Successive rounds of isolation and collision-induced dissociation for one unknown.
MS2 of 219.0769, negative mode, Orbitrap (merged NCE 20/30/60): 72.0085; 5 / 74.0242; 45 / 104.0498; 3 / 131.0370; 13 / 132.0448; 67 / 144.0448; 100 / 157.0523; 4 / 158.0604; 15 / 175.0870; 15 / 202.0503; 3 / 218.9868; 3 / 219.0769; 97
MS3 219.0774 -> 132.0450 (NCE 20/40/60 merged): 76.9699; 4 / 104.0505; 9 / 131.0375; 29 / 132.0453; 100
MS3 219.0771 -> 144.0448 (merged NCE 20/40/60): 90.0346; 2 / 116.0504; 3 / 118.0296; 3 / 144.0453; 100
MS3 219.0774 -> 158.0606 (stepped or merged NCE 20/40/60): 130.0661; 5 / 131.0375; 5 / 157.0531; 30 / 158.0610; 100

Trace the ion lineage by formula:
C11H11N2O3- -(C3H5NO2)-> C8H6NO-
C11H11N2O3- -(C2H5NO2)-> C9H6NO-
C11H11N2O3- -(CH3NO2)-> C10H8NO-
How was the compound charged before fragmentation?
[M-H]-
Deduce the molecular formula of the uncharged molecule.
C11H12N2O3
Into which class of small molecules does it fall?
Indoles and derivatives / Tryptamines and derivatives
Structure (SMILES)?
NC(Cc1c[nH]c2ccc(O)cc12)C(=O)O
Name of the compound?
5-hydroxy-L-tryptophan
Producer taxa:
Homo sapiens
